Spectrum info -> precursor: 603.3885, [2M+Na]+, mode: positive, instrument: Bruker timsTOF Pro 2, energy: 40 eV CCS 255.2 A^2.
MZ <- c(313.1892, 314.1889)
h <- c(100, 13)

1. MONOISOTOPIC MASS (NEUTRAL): 290.1994
2. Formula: C17H26N2O2
3. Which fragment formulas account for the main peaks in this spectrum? 313.1892 C17H26N2NaO2+
